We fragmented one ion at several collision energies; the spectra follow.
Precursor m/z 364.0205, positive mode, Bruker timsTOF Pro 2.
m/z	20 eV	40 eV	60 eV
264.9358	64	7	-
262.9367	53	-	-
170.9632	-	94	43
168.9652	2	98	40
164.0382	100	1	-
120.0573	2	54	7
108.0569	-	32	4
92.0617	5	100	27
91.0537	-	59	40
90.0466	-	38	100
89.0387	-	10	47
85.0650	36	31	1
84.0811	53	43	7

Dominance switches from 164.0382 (C5H10NO3S+) to 90.0466 (C7H6+) across the collision energy range.
Adduct	[M+H]+
Fragments	262.9367 C8H8BrO3S+, 168.9652 C7H6Br+, 164.0382 C5H10NO3S+, 120.0573 C8H8O+, 92.0617 C7H8+, 91.0537 C7H7+, 90.0466 C7H6+, 89.0387 C7H5+
Formula	C13H18BrNO4S
Name	5-bromo-2-methoxy-4-methyl-N-[(oxolan-2-yl)methyl]benzene-1-sulfonamide
Smiles	COc1cc(C)c(Br)cc1S(=O)(=O)NCC1CCCO1
